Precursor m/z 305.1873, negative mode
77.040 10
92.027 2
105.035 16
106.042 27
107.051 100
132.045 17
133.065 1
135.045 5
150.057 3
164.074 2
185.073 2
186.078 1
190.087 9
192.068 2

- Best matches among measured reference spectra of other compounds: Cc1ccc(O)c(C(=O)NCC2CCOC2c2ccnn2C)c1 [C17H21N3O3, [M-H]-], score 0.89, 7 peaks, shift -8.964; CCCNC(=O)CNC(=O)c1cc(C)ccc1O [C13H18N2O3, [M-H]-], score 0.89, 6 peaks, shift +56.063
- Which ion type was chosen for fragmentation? [M-H]-
- Theoretical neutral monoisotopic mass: 306.1943
- Formula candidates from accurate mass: C17H26N2O3 (+0.8 ppm), C15H28F2N2S (+1.5 ppm), C10H26N8OS (-1.5 ppm), C10H23FN8O2 (+5.8 ppm); 14 CHNOPSFCl formulas within 10 ppm
- What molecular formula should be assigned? C17H26N2O3
- Assigned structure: C1C(CNC(=O)c2cc(C)ccc2O)OCCN1CC(C)C
- Identify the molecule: 2-hydroxy-5-methyl-N-{[4-(2-methylpropyl)morpholin-2-yl]methyl}benzamide
- Which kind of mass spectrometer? Bruker timsTOF Pro 2
- CE: 60 eV
- Collision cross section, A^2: 180.7
